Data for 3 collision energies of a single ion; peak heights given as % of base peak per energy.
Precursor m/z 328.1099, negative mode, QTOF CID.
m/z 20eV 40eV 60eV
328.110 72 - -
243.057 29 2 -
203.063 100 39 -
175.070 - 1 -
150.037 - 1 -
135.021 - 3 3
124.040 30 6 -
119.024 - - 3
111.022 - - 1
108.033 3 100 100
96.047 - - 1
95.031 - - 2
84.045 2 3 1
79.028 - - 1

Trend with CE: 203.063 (C11H8FN2O-) dominant early, 108.033 (C5H4N2O-) dominant late.
adduct	[M-H]-
fragments	203.063 C11H8FN2O-, 124.040 C6H6NO2-, 108.033 C5H4N2O-
formula	C17H16FN3O3
smiles	O=C(CNC(=O)C1CC1)Nc1ccc(Oc2ccc(F)cc2)cn1
